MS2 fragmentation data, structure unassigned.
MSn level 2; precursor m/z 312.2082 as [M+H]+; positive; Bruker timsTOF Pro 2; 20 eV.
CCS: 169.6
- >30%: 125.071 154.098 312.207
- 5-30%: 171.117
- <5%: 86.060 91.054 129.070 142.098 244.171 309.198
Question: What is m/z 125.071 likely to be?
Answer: C6H9N2O+
Question: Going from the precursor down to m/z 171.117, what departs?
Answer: C6H11N3O
Question: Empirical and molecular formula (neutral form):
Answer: C19H25N3O
Question: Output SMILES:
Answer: OC(CN1CC2CCCCC21c1ccccc1)Cn1cccn1
